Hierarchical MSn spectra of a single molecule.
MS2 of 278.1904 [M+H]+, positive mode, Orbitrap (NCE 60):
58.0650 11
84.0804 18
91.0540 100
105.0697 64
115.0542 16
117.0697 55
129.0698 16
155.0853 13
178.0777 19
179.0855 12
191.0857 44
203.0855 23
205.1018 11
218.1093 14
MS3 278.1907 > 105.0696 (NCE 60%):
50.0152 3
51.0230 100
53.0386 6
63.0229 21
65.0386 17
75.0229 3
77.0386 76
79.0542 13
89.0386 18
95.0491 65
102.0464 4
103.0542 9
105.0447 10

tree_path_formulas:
C20H24N+ -(C12H15N)-> C8H9+
Q: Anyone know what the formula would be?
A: C20H23N
Q: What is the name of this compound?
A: amitriptyline
Q: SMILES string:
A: CN(C)CCC=C1c2ccccc2CCc2ccccc21
